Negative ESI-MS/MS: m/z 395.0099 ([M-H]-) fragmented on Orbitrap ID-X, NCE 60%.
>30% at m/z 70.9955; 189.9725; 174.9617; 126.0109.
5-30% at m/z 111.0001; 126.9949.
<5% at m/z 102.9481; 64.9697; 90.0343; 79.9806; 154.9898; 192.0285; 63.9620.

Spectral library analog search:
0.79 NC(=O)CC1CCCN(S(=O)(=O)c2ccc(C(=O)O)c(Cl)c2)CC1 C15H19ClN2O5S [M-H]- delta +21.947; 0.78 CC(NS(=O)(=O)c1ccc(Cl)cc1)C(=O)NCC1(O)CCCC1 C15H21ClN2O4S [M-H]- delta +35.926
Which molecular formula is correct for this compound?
C17H14ClFN2O2S2
Structure, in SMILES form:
O=S(=O)(NCCc1csc(-c2ccc(F)cc2)n1)c1cccc(Cl)c1
